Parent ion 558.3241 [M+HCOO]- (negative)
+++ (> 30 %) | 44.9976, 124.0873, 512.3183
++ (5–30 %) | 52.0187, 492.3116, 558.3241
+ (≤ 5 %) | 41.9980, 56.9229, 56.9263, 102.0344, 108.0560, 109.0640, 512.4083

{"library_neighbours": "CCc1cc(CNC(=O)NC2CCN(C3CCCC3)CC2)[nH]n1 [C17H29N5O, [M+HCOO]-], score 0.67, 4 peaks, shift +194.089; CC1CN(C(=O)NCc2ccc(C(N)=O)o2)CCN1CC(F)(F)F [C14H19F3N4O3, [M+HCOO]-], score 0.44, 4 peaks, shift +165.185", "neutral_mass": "513.3279", "formula": "C29H41F2N5O", "fragments": "512.3183 C29H40F2N5O-; 52.0187 C3H2N-", "class": "Tropane alkaloids", "groups": "amide; tertiary amine; benzene ring; piperidine; pyrrolidine", "smiles": "C(CC(NC(=O)C1CCC(F)(F)CC1)c1ccccc1)N1C2CCC1CC(n1c(C)nnc1C(C)C)C2", "name": "Maraviroc", "instrument": "Orbitrap ID-X, MSn scans merged into one pseudo-MS2", "collision_energy": "merged NCE 15/20/40/60"}
